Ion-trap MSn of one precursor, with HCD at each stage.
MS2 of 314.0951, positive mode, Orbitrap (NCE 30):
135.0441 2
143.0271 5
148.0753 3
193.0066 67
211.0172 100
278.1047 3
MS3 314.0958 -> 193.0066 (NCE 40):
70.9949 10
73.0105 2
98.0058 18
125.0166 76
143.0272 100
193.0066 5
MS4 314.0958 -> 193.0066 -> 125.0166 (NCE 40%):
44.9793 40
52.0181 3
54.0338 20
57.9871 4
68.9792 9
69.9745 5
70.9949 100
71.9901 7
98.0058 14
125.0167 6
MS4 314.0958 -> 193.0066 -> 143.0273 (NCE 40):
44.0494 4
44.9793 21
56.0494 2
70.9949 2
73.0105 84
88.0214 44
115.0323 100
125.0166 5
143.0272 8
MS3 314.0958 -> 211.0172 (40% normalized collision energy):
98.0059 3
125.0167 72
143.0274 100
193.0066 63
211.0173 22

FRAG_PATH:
C16H16N3O2S+ -(C8H11N)-> C8H5N2O2S+ -(C3O2)-> C5H5N2S+
- Which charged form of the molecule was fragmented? [M+H]+
- Which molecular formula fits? C16H15N3O2S
- Molecular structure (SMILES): CCN(C(=O)c1cnc2scc(C)n2c1=O)c1ccccc1
